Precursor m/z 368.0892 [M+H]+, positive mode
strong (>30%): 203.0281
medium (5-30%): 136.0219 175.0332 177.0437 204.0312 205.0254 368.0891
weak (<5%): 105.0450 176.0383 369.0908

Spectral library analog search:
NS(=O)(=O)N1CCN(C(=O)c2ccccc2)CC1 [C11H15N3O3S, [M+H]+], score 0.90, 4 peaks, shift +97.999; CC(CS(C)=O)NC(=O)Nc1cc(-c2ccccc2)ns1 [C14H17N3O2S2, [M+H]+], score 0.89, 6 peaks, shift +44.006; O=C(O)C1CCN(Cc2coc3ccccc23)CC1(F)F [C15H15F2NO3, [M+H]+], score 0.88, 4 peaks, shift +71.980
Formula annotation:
C19H17N3OS2
Please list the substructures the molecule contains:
amide, thioether, benzene ring, pyridine, thiazole
Output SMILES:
Cc1nc(-c2ccccn2)sc1C(=O)N1CCCSc2ccccc21
Instrument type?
Bruker timsTOF Pro 2
Collision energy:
40 eV
CCS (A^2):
181.9
